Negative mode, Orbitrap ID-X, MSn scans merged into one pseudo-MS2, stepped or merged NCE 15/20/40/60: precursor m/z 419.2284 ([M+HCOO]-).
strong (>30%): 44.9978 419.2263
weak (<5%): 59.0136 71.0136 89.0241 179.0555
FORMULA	C19H34O7
PRECURSOR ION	C20H35O9-
FRAGMENTS	44.9978 CHO2-
CLASS	Lipids and lipid-like molecules > Fatty Acyls > Fatty acyl glycosides
SMILES	CC1=C(CCC(C)OC2OC(CO)C(O)C(O)C2O)C(C)(C)CC(O)C1
NAME	Linarionoside B
